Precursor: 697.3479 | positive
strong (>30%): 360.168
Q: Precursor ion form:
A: [2M+Na]+
Q: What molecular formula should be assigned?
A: C20H23N3O2
Q: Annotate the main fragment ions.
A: 360.168 C20H23N3NaO2+
Q: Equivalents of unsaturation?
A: 11
Q: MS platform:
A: Bruker timsTOF Pro 2
Q: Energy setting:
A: stepped 20/40/60 eV
Q: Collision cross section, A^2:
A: 270.6
